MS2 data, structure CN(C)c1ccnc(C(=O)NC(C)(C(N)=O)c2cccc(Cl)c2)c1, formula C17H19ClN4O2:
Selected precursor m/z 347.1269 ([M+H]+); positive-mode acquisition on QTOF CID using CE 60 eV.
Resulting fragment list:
Major (over 30%): m/z 121.0766
Moderate (5 to 30%): m/z 79.0418; 80.0495; 81.0574; 92.0496; 93.0572; 94.0655; 106.0530
Minor (up to 5%): m/z 77.0388; 95.0604; 104.0496; 105.0449; 119.0610
Ion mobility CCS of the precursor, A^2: 185.7
